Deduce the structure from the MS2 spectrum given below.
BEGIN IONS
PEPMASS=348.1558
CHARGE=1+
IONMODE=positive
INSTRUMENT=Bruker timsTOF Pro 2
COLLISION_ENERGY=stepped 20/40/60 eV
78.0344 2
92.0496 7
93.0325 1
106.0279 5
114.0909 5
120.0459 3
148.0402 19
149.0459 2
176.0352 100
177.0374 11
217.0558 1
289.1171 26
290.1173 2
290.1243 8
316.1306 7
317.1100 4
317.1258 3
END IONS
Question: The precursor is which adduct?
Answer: [M+H]+
Question: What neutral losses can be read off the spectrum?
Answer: CH4O (methanol) to 316.1306
Question: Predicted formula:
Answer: C17H21N3O5
Question: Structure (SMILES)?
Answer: CNC(=O)C1(COC)CCCN1C(=O)c1ccc2c(c1)OCC(=O)N2
